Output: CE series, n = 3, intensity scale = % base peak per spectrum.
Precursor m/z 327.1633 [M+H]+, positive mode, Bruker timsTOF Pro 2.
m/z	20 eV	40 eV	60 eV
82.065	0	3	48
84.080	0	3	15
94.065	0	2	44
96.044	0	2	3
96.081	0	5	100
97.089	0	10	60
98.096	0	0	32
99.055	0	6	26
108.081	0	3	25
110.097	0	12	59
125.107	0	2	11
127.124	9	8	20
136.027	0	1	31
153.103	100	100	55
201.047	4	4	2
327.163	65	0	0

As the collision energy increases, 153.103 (C8H13N2O+) gives way to 96.081 (C6H10N+) as the dominant ion.
Question: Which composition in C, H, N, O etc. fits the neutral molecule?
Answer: C15H20F2N4O2
Question: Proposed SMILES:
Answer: C(=O)(Nc1cccnc1OCC(F)F)N1CC2CCN(C)C2C1
Question: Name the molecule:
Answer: rac-(3aR,6aR)-N-[2-(2,2-difluoroethoxy)pyridin-3-yl]-1-methyl-octahydropyrrolo[2,3-c]pyrrole-5-carboxamide
